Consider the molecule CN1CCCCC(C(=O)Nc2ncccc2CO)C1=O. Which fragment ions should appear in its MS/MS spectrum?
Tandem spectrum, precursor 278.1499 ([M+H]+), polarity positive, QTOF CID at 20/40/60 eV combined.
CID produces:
80.051 ... 0.16 C5H6N+
84.082 ... 0.20 C5H10N+
98.097 ... 0.05 C6H12N+
107.061 ... 0.86 C6H7N2+
125.072 ... 0.77 C6H9N2O+
126.090 ... 0.19
133.041 ... 0.08 C7H5N2O+
136.077 ... 0.04 C8H10NO+
151.051 ... 0.02 C7H7N2O2+
154.087 ... 0.94 C8H12NO2+
201.103 ... 0.03 C12H13N2O+
242.129 ... 0.07 C14H16N3O+
247.109 ... 0.05 C13H15N2O3+
260.140 ... 0.83 C14H18N3O2+
278.151 ... 1.00 C14H20N3O3+
